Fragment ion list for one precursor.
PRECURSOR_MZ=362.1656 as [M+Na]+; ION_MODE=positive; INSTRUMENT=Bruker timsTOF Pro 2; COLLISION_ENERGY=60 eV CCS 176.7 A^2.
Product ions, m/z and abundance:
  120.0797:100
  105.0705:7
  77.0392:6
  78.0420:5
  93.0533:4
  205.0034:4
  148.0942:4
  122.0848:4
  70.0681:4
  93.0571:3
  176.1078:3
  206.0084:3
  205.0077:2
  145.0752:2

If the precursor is [M+Na]+, then M = 362.1656 - 22.9892 = 339.1764 Da.
formula_candidates=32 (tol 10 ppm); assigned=C17H23F2N3O2; error=+1.6 ppm; rdbe=7
Interpreting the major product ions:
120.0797 C8H10N+, loss of C9H13F2N2NaO2
93.0571 C6H7N+, loss of C11H16F2N2NaO2
Proposed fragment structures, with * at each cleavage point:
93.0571 *Nc1ccc(*)cc1
The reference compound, CCC(=O)Nc1ccc(C(C)NC(=O)N(CC(F)F)C2CC2)cc1, has the formula C17H23F2N3O2.
Isomers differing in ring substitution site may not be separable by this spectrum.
